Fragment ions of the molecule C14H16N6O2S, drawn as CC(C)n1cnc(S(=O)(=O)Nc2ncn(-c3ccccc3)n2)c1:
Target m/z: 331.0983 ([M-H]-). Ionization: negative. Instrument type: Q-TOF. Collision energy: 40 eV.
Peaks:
strong (>30%) at m/z 109.077 [C6H9N2-]; 173.039 [C6H9N2O2S-].
medium (5-30%) at m/z 131.049; 213.046; 331.098 [C14H15N6O2S-].
weak (<5%) at m/z 63.963 [O2S-]; 144.057 [C8H6N3-].
